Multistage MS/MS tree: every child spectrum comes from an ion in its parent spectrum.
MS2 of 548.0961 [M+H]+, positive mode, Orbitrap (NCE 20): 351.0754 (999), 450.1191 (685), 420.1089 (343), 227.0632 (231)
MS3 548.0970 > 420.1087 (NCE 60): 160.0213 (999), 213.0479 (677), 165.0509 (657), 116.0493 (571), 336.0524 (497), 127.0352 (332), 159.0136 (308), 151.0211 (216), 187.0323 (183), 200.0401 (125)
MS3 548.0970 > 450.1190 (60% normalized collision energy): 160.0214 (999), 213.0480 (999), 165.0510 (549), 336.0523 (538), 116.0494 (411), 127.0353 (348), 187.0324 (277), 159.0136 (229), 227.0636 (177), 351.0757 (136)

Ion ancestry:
C23H21F2N5O5PS+ -(CH5O5P)-> C22H16F2N5S+
C23H21F2N5O5PS+ -(H3O4P)-> C23H18F2N5OS+
Molecular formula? C23H20F2N5O5PS. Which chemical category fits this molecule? Benzenoids > Benzene and substituted derivatives > Phenylpropanes. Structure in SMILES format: CC(c1nc(-c2ccc(C#N)cc2)cs1)C(Cn1cncn1)(OCOP(=O)(O)O)c1ccc(F)cc1F. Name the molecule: Fosravuconazole.
